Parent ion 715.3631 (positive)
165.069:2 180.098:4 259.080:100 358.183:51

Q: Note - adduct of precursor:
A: [2M+H]+
Q: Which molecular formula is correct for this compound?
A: C21H27NO2S
Q: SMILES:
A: Cc1ccc(C(NC2CCCCC2)c2cccc(S(C)(=O)=O)c2)cc1
Q: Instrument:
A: Bruker timsTOF Pro 2
Q: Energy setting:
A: 20/40/60 eV combined
Q: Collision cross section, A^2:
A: 271.4
